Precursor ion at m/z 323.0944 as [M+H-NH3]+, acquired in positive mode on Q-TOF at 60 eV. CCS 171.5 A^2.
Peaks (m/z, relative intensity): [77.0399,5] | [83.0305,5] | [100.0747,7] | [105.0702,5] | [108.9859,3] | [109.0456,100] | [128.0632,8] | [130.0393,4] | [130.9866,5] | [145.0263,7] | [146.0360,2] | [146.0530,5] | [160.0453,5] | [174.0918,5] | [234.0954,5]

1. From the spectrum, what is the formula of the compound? C17H14FN5O2
2. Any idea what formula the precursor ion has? C17H12FN4O2+
3. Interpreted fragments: 130.0393 C7H4N3+, 109.0456 C7H6F+, 105.0702 C8H9+
4. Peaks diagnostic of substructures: 109.0456 = fluorobenzyl
5. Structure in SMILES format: NC(=O)c1cnn2c(C(=O)N3CCC3c3ccccc3F)ccnc12
